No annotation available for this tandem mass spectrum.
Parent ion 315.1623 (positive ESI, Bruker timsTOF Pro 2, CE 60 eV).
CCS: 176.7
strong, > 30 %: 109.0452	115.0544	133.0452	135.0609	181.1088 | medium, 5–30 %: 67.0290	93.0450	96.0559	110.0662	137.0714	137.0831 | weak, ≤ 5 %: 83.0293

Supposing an [M+H]+ ion, M works out to 315.1623 - 1.0073 = 314.1550 Da.
35 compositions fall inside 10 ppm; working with C17H19FN4O (+2.3 ppm; RDBE 10).
Annotated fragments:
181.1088 C8H13N4O+, loss of C9H7F
135.0609 C9H8F+, loss of C8H12N4O
133.0452 C9H6F+, loss of C8H14N4O
115.0544 C9H7+, loss of C8H13FN4O
109.0452 C7H6F+, loss of C10H14N4O; fluorobenzyl
Which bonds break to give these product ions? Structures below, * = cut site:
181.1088 *Nc1cc(N2CCOCC2)ncn1
135.0609 *C1CCc2c(F)cccc21
133.0452 *C1CCc2c(F)cccc21
115.0544 *c1cccc2c1CCC2*
The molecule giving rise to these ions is Fc1cccc2c1CCC2Nc1cc(N2CCOCC2)ncn1 (C17H19FN4O).
